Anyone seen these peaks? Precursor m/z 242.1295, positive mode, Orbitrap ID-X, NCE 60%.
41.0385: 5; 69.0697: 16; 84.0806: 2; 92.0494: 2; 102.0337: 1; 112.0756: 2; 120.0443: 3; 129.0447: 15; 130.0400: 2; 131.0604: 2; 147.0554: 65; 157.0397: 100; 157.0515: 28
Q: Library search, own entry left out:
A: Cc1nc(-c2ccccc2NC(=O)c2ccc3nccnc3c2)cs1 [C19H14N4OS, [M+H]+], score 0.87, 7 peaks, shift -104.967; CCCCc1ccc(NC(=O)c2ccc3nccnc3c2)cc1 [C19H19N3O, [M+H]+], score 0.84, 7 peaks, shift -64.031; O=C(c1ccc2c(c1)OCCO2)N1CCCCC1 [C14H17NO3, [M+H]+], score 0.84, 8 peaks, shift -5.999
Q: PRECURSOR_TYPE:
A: [M+H]+
Q: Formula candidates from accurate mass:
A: C6H17ClFN7 (+1.8 ppm), C14H15N3O (+3.0 ppm), C12H20NO2P (-3.9 ppm), C13H20ClNO (-4.6 ppm); 5 CHNOPSFCl formulas within 5 ppm
Q: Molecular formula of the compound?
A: C14H15N3O
Q: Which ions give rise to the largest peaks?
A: 157.0397 C9H5N2O+; 129.0447 C8H5N2+; 69.0697 C5H9+; 41.0385 C3H5+
Q: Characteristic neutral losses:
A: C5H11N (piperidine) to 157.0397
Q: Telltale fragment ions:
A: 84.0806 = tetrahydropyridinium (piperidine type)
Q: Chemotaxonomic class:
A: Piperidines / N-acylpiperidines
Q: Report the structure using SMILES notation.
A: O=C(c1ccc2nccnc2c1)N1CCCCC1
Q: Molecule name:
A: Ampalex
